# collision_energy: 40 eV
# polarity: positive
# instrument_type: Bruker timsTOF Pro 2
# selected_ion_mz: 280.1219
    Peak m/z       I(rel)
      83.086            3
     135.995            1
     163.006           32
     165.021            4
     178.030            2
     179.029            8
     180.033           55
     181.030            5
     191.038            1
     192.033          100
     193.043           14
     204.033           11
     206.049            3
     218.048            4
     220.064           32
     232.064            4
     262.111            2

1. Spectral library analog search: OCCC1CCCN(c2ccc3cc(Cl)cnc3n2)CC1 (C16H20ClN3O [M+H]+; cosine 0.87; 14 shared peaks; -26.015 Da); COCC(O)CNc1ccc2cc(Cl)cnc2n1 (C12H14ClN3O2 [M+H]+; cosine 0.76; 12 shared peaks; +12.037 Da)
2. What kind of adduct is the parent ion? [M+H]+
3. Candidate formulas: C14H18ClN3O (+2.8 ppm), C13H18N3O2P (+3.4 ppm), C13H23Cl2NO (-3.7 ppm), C12H14FN5O2 (+5.3 ppm), C9H18FN5O2S (-6.8 ppm); 23 CHNOPSFCl formulas within 10 ppm
4. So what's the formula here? C14H18ClN3O
5. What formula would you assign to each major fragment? 220.064 C11H11ClN3+, 204.033 C10H7ClN3+, 192.033 C9H7ClN3+, 180.033 C8H7ClN3+, 163.006 C8H4ClN2+
6. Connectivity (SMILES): OC(C)(CNc1ccc2cc(Cl)cnc2n1)C(C)C
